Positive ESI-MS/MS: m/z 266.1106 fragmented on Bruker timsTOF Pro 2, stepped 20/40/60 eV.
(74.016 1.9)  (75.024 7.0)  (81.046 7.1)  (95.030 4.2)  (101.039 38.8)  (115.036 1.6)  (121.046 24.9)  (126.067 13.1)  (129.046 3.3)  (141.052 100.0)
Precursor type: [M+H]+. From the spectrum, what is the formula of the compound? C13H13F2N3O. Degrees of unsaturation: 8. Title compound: N-[1-(2,4-difluorophenyl)ethyl]-2-(1H-pyrazol-1-yl)acetamide. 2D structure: CC(NC(=O)Cn1cccn1)c1ccc(F)cc1F.
